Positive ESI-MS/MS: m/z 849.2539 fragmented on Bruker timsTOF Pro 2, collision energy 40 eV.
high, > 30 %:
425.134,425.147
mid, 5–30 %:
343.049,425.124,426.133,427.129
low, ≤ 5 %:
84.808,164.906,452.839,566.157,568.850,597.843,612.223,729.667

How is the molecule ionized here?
[2M+H]+
Neutral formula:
C20H25ClN2O4S
